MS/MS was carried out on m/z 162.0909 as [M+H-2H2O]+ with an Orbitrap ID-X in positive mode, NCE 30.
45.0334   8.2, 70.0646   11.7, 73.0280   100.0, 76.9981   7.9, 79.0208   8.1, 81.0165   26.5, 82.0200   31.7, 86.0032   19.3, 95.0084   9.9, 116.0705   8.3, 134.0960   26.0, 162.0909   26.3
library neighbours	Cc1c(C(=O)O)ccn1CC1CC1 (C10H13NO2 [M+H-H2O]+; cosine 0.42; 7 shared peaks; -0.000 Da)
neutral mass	197.1052
formula	C10H15NO3
precursor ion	C10H12NO+
neutral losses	CO (carbon monoxide) to 134.0960
rdbe	4
smiles	C(Cc1ncc(C(C)(C)C)o1)C(=O)O
